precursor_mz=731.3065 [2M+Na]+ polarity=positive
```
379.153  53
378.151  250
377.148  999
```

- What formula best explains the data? C20H22N2O4
- MS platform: Bruker timsTOF Pro 2
- CE: 40 eV
- Collision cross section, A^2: 272.4
